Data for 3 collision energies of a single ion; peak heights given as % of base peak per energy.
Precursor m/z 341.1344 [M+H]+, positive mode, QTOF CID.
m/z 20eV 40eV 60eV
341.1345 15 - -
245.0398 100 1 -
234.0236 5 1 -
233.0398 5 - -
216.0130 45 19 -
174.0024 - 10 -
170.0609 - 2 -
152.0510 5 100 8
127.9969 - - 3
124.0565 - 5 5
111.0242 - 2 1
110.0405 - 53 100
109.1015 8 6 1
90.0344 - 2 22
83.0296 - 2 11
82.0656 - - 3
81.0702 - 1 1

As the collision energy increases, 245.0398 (C9H10FN2O3S+) gives way to 110.0405 (C6H5FN+) as the dominant ion.
Q: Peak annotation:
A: 245.0398 C9H10FN2O3S+; 216.0130 C8H7FNO3S+; 174.0024 C6H5FNO2S+; 152.0510 C8H7FNO+; 110.0405 C6H5FN+; 90.0344 C6H4N+
Q: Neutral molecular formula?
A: C16H21FN2O3S
Q: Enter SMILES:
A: CC(=O)Nc1cc(S(=O)(=O)N2CCC3CCCCC32)ccc1F
Q: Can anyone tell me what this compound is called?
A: N-[2-fluoro-5-(octahydro-1H-indole-1-sulfonyl)phenyl]acetamide
